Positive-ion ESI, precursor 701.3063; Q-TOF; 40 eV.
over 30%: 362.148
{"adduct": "[2M+Na]+", "formula": "C19H21N3O3", "fragments": "362.148 C19H21N3NaO3+"}
